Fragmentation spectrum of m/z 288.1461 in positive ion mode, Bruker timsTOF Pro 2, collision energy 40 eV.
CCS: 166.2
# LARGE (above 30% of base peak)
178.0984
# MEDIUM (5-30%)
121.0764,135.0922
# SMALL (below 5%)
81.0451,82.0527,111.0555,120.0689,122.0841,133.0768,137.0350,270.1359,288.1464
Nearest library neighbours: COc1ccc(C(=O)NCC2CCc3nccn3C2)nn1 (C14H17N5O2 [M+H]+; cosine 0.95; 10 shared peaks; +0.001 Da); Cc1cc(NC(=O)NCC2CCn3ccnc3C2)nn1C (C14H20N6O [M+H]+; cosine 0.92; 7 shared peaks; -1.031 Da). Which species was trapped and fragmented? [M+H]+. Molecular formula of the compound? C14H17N5O2. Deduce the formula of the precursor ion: C14H18N5O2+. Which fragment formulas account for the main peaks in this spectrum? 178.0984 C9H12N3O+; 135.0922 C8H11N2+; 122.0841 C7H10N2+; 121.0764 C7H9N2+; 111.0555 C5H7N2O+. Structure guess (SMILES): COc1ccc(C(=O)NCC2CCn3ccnc3C2)nn1.
